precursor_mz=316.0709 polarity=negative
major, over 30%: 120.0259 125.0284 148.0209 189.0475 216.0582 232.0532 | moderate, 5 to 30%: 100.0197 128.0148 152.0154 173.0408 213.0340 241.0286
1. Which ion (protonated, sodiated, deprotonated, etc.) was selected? [M-H]-
2. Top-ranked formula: C13H11F4N3O2
3. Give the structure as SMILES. Cc1cc(C(=O)Nc2ccc(F)cc2OCC(F)(F)F)[nH]n1
4. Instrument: Bruker timsTOF Pro 2
5. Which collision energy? 40 eV
6. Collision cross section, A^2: 163.8
